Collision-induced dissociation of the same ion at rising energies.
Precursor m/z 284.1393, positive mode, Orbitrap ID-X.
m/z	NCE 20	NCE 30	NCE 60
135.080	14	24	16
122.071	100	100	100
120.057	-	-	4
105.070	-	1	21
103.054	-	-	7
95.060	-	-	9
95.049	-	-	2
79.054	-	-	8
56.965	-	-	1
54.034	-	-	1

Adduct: [M+H-H2O]+
Fragments: 135.080 C9H11O+, 122.071 C6H8N3+, 105.070 C8H9+
Formula: C16H19N3O3
Smiles: CCc1onc(C)c1NC(=O)N1CCc2ccc(O)cc2C1
